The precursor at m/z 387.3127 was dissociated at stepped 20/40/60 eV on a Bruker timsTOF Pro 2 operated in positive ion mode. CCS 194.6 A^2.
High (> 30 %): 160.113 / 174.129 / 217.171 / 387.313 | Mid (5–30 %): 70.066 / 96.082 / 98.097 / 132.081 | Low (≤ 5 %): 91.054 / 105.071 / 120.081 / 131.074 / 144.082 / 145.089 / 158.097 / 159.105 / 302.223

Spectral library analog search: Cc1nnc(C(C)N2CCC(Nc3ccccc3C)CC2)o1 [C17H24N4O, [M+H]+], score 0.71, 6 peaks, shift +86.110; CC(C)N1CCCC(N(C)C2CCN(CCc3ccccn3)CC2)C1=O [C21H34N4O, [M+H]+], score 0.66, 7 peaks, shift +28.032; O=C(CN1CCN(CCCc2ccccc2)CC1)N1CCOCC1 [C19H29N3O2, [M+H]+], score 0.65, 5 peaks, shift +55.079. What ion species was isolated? [M+H]+. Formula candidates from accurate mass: C21H43N2O2P (-2.0 ppm), C23H38N4O (+2.2 ppm), C13H36F2N10O (+3.3 ppm), C22H42O5 (+5.7 ppm), C16H35FN10 (+6.2 ppm); 11 CHNOPSFCl formulas within 10 ppm. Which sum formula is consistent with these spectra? C23H38N4O. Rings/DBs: 7. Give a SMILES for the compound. CCCNC(=O)C1CCCN(Cc2ccccc2N(C)C2CCN(C)CC2)C1.
